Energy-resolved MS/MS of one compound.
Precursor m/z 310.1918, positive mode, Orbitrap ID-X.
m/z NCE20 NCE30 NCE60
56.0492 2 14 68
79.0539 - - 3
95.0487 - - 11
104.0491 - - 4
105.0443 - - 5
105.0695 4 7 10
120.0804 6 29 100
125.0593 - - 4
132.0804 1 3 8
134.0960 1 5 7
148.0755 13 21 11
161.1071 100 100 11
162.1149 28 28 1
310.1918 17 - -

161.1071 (C10H13N2+) is most intense at low collision energy but is overtaken by 120.0804 (C8H10N+) at high collision energy.
1. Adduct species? [M+H]+
2. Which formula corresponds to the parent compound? C19H23N3O
3. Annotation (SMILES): COc1ccc(C(C)=NN2CCN(c3ccccc3)CC2)cc1
4. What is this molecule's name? N-(1-(4-METHOXYPHENYL)ETHYLIDENE)-4-PHENYL-1-PIPERAZINAMINE
